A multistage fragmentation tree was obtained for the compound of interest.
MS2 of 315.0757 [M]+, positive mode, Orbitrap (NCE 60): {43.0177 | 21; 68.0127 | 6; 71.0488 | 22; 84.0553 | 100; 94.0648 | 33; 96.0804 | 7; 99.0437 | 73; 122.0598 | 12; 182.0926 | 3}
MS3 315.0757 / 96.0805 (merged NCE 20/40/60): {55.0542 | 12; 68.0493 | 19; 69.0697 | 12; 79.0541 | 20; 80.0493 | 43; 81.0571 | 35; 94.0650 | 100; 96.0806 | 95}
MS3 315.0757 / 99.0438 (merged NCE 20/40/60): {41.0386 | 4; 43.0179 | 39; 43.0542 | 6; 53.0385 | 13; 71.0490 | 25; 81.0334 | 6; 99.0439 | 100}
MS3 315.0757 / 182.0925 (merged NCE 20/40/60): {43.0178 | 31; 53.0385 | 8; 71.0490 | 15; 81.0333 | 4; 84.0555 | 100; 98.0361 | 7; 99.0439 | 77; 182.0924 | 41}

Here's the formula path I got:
C11H15N4O5S+, minus C6H8N4O3S gives C5H7O2+
C11H15N4O5S+, minus C3H3NO3S gives C8H12N3O2+
Provide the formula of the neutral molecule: C11H15N4O5S+. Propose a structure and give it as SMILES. C[n+]1ccn(CC2(C)C(C(=O)O)N3C(=O)CC3S2(=O)=O)n1.
